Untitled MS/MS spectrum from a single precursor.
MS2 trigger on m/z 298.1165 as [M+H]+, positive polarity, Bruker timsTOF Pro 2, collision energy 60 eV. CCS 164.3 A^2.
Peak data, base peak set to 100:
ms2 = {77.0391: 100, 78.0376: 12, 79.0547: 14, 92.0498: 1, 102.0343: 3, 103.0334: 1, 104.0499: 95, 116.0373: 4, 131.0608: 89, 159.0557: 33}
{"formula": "C14H14F3N3O", "smiles": "Cc1ccn2cc(C(=O)N(CC(F)(F)F)C3CC3)nc2c1", "name": "N-cyclopropyl-7-methyl-N-(2,2,2-trifluoroethyl)imidazo[1,2-a]pyridine-2-carboxamide"}
